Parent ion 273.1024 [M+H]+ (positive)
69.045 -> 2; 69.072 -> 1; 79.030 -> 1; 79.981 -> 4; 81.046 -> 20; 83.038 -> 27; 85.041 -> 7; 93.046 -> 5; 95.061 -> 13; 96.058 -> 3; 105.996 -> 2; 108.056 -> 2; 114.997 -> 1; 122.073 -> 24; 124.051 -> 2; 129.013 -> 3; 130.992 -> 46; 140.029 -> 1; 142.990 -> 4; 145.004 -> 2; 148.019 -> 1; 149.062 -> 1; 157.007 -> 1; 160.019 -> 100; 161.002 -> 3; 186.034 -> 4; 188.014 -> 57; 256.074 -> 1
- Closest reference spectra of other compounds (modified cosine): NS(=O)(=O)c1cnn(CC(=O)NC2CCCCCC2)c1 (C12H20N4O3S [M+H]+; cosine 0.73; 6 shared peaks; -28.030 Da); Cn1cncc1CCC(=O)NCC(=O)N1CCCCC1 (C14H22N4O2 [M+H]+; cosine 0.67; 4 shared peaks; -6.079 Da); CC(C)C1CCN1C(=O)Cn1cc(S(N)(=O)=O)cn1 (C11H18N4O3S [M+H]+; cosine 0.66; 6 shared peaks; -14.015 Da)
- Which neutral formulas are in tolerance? C10H16N4O3S (+3.0 ppm), C15H13FN2O2 (-3.6 ppm), C11H17N2O4P (+9.3 ppm); 32 CHNOPSFCl formulas within 10 ppm
- Molecular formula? C10H16N4O3S
- What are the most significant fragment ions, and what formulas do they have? 188.014 C5H6N3O3S+, 160.019 C4H6N3O2S+, 142.990 C4H3N2O2S+, 130.992 C3H3N2O2S+, 122.073 C6H8N3+, 93.046 C5H5N2+, 81.046 C4H5N2+, 79.981 H2NO2S+
- Substructures: amide; sulfonamide; pyrazole
- Which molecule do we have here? N-(3-methylcyclobutyl)-2-(4-sulfamoyl-1H-pyrazol-1-yl)acetamide
- What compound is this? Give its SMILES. CC1CC(NC(=O)Cn2cc(S(N)(=O)=O)cn2)C1
- Instrument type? Bruker timsTOF Pro 2
- CE: 40 eV
- Collision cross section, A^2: 169.4
